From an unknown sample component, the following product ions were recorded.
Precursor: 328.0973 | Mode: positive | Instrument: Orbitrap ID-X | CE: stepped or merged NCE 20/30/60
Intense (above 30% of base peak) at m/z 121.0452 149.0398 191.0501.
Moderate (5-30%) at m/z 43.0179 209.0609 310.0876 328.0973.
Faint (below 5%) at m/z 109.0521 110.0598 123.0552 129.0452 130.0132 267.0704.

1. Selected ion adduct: [M+H]+
2. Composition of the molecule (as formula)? C18H14FNO4
3. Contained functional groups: lactam; ketone; phenol; benzene ring; aryl fluoride
4. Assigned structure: CC(=O)C1=C(O)C(=O)N(c2ccc(O)cc2)C1c1cccc(F)c1
5. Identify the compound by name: 4-acetyl-5-(3-fluorophenyl)-3-hydroxy-1-(4-hydroxyphenyl)-1,5-dihydro-2H-pyrrol-2-one
